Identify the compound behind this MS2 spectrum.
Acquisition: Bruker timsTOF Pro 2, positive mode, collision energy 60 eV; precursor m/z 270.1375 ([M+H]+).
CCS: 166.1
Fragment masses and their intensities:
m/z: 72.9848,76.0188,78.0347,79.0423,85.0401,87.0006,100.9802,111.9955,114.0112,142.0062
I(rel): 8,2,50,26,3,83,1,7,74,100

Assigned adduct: [M+H]+. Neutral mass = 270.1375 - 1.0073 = 269.1302 Da.
18 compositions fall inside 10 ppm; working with C13H20ClN3O (+2.7 ppm; RDBE 5).
Fragments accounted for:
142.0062 C6H5ClNO+, loss of C7H16N2
114.0112 C5H5ClN+, loss of C8H16N2O
111.9955 C5H3ClN+, loss of C8H18N2O
79.0423 C5H5N+, loss of C8H16ClN2O
78.0347 C5H4N+, loss of C8H17ClN2O
Confirmed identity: 4-chloro-1-methyl-N-propyl-N-(pyrrolidin-3-yl)-1H-pyrrole-2-carboxamide, C13H20ClN3O, CCCN(C(=O)c1cc(Cl)cn1C)C1CCNC1
Without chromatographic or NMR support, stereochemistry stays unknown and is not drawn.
